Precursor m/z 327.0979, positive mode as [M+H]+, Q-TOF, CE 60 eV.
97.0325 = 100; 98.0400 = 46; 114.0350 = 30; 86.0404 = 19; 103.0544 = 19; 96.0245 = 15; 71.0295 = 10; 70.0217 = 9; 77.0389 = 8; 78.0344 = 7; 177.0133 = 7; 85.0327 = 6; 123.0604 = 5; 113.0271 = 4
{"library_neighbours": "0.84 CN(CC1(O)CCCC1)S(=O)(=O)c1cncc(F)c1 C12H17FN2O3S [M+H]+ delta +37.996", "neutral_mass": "326.0901", "formula": "C15H16F2N2O2S", "groups": "sulfonamide; benzene ring; pyridine; aryl fluoride", "smiles": "CCN(C(C)c1ccc(F)cc1)S(=O)(=O)c1cncc(F)c1"}
